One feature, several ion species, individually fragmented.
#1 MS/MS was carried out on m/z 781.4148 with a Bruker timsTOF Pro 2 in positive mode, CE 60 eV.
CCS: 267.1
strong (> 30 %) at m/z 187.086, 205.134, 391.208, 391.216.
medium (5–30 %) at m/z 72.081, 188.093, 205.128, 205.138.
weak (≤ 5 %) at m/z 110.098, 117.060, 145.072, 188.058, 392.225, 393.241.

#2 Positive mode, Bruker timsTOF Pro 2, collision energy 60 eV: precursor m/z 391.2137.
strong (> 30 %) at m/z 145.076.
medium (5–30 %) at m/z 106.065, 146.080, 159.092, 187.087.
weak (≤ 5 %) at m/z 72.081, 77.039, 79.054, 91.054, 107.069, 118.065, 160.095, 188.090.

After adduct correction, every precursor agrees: 390.2038 from 781.4148 as [2M+H]+, 390.2064 from 391.2137 as [M+H]+.
Q: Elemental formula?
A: C23H26N4O2
Q: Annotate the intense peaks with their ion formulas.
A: from the [2M+H]+ precursor, 205.134 C12H17N2O+; 187.086 C11H11N2O+; 72.081 C4H10N+
Q: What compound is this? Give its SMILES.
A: CCN(C(=O)CCc1nc2c(C)cccc2[nH]1)C1CCN(c2ccccc2)C1=O
